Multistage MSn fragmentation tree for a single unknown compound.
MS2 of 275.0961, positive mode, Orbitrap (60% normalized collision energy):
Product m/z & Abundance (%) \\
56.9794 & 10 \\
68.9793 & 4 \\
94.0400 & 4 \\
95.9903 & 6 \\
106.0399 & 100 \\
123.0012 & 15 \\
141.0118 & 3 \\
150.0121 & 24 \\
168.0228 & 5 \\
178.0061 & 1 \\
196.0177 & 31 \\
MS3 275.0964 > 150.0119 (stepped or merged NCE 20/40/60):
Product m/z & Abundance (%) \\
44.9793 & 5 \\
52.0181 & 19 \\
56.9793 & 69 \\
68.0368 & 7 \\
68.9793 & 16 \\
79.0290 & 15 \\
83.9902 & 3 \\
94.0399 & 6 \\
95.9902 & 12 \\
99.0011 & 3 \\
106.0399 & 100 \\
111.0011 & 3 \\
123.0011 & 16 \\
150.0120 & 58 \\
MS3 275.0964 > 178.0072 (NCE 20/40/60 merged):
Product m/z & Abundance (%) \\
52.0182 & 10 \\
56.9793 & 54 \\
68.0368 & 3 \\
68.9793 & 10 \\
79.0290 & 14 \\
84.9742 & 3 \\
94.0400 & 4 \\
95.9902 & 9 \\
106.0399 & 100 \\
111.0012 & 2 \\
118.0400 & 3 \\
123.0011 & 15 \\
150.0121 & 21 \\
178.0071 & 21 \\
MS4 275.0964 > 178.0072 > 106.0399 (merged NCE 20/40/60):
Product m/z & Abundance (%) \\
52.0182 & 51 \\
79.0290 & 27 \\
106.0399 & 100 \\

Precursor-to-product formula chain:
C13H15N4OS+ -(C7H11NO)-> C6H4N3S+
C13H15N4OS+ -(C6H11N)-> C7H4N3OS+
1. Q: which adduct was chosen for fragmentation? [M+H]+
2. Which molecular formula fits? C13H14N4OS
3. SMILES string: c1nc[nH]c1-c1nc(C(=O)N(CC=C)C2CC2)cs1
